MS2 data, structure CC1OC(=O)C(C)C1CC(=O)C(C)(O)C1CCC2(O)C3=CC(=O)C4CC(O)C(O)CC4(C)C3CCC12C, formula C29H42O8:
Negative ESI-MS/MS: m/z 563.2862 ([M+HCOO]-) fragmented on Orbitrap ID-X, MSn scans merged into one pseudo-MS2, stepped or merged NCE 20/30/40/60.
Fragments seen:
abundant, 30-100%: 85.0292 [C4H5O2-] / 273.1482 [C17H21O3-] / 517.2783 [C29H41O8-]
less abundant, 5-30%: 59.0136 [C2H3O2-] / 71.0135 [C3H3O2-] / 73.0292 [C3H5O2-] / 249.1484 [C15H21O3-] / 269.1013 / 301.1791 [C19H25O3-] / 319.1891 [C19H27O4-] / 401.1428 / 473.2886 [C28H41O6-]
